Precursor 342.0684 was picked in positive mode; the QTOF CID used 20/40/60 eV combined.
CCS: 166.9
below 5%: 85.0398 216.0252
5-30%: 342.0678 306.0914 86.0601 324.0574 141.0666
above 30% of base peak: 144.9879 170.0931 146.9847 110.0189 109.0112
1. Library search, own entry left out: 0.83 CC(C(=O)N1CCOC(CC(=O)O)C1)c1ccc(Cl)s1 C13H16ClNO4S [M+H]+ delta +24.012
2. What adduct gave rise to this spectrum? [M+H]+
3. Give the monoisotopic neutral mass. 341.0601
4. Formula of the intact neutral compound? C14H16ClN3O3S
5. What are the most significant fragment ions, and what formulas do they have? 170.0931 C7H12N3O2+; 144.9879 C6H6ClS+; 110.0189 C6H6S+
6. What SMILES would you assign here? n1nc(C)oc1C1CN(C(=O)C(C)c2ccc(Cl)s2)CCO1
